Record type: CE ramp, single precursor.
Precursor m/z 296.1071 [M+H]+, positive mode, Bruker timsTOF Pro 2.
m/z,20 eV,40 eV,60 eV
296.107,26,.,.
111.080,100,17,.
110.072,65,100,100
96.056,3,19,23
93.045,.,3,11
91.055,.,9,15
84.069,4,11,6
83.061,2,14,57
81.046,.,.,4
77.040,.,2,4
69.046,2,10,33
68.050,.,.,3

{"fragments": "110.072 C5H8N3+, 96.056 C4H6N3+, 93.045 C5H5N2+, 91.055 C7H7+, 83.061 C4H7N2+, 69.046 C3H5N2+", "formula": "C13H17N3O3S", "smiles": "COc1ccc(C)cc1S(=O)(=O)N(C)c1cnn(C)c1", "name": "2-methoxy-N,5-dimethyl-N-(1-methyl-1H-pyrazol-4-yl)benzene-1-sulfonamide"}
